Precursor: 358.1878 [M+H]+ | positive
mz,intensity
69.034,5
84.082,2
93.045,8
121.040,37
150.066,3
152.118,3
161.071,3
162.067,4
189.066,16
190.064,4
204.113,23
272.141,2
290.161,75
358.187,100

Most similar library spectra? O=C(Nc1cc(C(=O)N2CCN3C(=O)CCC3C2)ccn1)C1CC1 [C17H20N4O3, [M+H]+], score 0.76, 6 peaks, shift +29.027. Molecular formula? C18H23N5O3. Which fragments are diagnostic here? 84.082 = tetrahydropyridinium (piperidine type). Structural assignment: O=C(Nc1cc(C(=O)N2CCCC(N3CCNC3=O)C2)ccn1)C1CC1. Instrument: Bruker timsTOF Pro 2. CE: stepped 20/40/60 eV. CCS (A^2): 184.1.
